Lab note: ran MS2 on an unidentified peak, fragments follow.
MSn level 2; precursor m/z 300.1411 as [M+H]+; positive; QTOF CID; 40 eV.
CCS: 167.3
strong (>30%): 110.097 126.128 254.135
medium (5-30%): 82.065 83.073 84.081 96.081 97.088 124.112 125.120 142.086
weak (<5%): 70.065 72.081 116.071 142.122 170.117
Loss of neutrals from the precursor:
CH2O2 (formic acid (or H2O + CO)) to 254.135
Elemental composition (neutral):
C15H19F2NO3
Which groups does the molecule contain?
carboxylic acid; tertiary amine; benzene ring; piperidine; aryl fluoride
2D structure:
C1CN(C(CC)C(=O)O)CCC1Oc1ccc(F)cc1F
